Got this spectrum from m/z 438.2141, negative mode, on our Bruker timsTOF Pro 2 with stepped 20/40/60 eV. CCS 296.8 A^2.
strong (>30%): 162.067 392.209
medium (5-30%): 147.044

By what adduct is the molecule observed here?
[M+HCOO]-
Best-fit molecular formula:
C22H27N5O2
Identify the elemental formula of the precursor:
C23H28N5O4-
Assign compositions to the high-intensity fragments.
392.209 C22H26N5O2-, 162.067 C8H8N3O-
Resolved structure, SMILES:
C1CC(NC(=O)Nc2cc(-c3ccco3)nn2C)CCN1CCc1ccccc1
What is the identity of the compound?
3-[3-(furan-2-yl)-1-methyl-1H-pyrazol-5-yl]-1-[1-(2-phenylethyl)piperidin-4-yl]urea
